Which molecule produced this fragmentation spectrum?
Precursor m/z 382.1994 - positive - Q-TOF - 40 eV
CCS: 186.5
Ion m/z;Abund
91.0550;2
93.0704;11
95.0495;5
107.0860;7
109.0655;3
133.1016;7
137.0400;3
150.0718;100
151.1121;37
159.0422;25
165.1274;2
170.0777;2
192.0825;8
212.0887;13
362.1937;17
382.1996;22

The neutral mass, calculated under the [M+H]+ assumption, is 382.1994 - 1.0073 = 381.1921 Da.
My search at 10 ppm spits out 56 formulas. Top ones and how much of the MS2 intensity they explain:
C14H26F3N7S -0.3 ppm, 99%
C16H24FN7O3 -0.9 ppm, 100%
C21H26F3NO2 +1.5 ppm, 100%
Both C21H26F3NO2 and C16H24FN7O3 annotate the same product ions, yet the formula is C21H26F3NO2 (+1.5 ppm, RDBE 8).
Explained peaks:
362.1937 C21H26F2NO2+, loss of hydrogen fluoride (FH)
212.0887 C11H12F2NO+, loss of C10H15FO
159.0422 C8H6F3+, loss of C13H21NO2
151.1121 C10H15O+, loss of C11H12F3NO
150.0718 C9H9FN+, loss of C12H18F2O2
107.0860 C8H11+, loss of C13H16F3NO2
93.0704 C7H9+, loss of C14H18F3NO2
Proposed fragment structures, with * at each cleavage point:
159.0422 *Cc1ccccc1C(F)(F)F
151.1121 *C12CC3CC(C1)CC(O)(C3)C2
93.0704 *Cc1ccccc1*
Confirmed: CN(Cc1ccccc1C(F)(F)F)C(=O)CC12CC3CC(CC(O)(C3)C1)C2 (C21H26F3NO2).
